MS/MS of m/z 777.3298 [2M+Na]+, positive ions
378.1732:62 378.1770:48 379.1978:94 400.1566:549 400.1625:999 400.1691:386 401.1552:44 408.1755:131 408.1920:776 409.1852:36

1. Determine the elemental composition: C20H22F3N3O
2. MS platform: Bruker timsTOF Pro 2
3. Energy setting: 40 eV
